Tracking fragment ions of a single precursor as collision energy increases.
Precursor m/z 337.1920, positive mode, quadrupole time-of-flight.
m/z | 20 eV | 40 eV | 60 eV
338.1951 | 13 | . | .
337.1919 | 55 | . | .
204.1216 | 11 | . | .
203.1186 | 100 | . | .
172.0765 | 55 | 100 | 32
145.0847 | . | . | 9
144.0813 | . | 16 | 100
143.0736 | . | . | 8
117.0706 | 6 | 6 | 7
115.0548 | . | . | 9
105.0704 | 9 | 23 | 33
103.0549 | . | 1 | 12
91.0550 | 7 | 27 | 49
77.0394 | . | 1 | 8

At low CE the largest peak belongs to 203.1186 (C12H15N2O+); by high CE, 144.0813 (C10H10N+) is largest.
1. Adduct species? [M+H]+
2. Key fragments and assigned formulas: 203.1186 C12H15N2O+; 172.0765 C11H10NO+; 144.0813 C10H10N+; 105.0704 C8H9+; 103.0549 C8H7+; 91.0550 C7H7+
3. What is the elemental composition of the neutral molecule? C21H24N2O2
4. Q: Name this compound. 3-{[(3-hydroxy-1-phenylpropyl)(methyl)amino]methyl}-1-methyl-1,2-dihydroquinolin-2-one
5. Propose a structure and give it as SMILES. c1cccc2c1cc(CN(C)C(CCO)c1ccccc1)c(=O)n2C
